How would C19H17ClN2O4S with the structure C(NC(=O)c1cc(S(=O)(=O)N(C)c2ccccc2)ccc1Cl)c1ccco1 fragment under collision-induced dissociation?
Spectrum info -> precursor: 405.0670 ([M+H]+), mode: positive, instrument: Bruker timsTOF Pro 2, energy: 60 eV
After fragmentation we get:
{"Mz": [75.0229,81.0335,106.0652,109.9920,110.9993,126.9948,137.9871,140.9913,154.9899,182.0608,202.9569,218.0367],
 "i": [26,999,28,97,50,27,312,57,26,30,29,77],
 "ann": ["C6H3+","C5H5O+","C7H8N+","","C6H4Cl+","","","","","C12H8NO+","C7H4ClO3S+","C12H9ClNO+"]}
